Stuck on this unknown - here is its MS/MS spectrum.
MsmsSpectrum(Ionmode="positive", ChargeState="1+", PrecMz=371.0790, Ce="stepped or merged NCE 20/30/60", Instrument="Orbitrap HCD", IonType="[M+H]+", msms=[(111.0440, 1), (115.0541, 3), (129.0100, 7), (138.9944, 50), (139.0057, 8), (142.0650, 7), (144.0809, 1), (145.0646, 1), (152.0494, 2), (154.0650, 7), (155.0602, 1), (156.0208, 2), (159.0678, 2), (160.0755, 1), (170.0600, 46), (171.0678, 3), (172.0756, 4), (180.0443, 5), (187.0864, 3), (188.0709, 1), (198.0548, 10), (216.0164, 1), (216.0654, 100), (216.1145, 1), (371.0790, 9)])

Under [M+H]+, neutral M equals 371.0790 - 1.0073 = 370.0717 Da.
Formula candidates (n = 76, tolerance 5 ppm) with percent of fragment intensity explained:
C18H15N2O5P -0.4 ppm, 100%
C19H15ClN2O4 -0.8 ppm, 100%
C13H16ClN6O3P +1.9 ppm, 100%
C11H15N8O3PS -2.2 ppm, 100%
No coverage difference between C19H15ClN2O4 and C18H15N2O5P was observed; formula = C19H15ClN2O4 (-0.8 ppm, RDBE 13).
Working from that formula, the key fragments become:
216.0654 C12H10NO3+, loss of C7H6ClNO
198.0548 C12H8NO2+, loss of C7H8ClNO2
187.0864 C11H11N2O+, loss of C8H5ClO3
180.0443 C12H6NO+, loss of C7H10ClNO3
172.0756 C11H10NO+, loss of C8H6ClNO3
170.0600 C11H8NO+, loss of C8H8ClNO3
154.0650 C11H8N+, loss of C8H8ClNO4
142.0650 C10H8N+, loss of C9H8ClNO4
138.9944 C7H4ClO+, loss of C12H12N2O3
Substructures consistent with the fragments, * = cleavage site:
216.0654 *C(Cc1cc(=O)[nH]c2ccccc12)C(=O)O
198.0548 *C(=O)C(*)Cc1cc(=O)[nH]c2ccccc12
187.0864 *NC(*)Cc1cc(=O)[nH]c2ccccc12
172.0756 *C(*)Cc1cc(=O)[nH]c2ccccc12
Answer: rebamipide; C19H15ClN2O4; O=C(NC(Cc1cc(=O)[nH]c2ccccc12)C(=O)O)c1ccc(Cl)cc1
